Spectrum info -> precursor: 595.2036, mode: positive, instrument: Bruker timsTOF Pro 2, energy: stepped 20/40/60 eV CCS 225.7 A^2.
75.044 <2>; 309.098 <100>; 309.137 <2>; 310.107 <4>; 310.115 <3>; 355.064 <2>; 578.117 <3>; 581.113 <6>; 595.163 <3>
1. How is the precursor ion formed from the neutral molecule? [2M+Na]+
2. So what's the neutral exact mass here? 286.1066
3. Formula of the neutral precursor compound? C14H14N4O3
4. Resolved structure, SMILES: COCC1(c2noc(-c3cccc4[nH]c(=O)[nH]c34)n2)CC1
5. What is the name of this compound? 4-{3-[1-(methoxymethyl)cyclopropyl]-1,2,4-oxadiazol-5-yl}-2,3-dihydro-1H-1,3-benzodiazol-2-one
